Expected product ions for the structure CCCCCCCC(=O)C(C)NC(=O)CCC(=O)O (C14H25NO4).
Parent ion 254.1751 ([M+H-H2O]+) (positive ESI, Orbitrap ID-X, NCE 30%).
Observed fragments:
   mass/charge  Intensity [%]     annotation
        55.054             17          C4H7+
        57.033             59         C3H5O+
        81.070             79          C6H9+
        85.064             26         C5H9O+
        95.085            100         C7H11+
       100.039             28       C4H6NO2+
       137.132             18        C10H17+
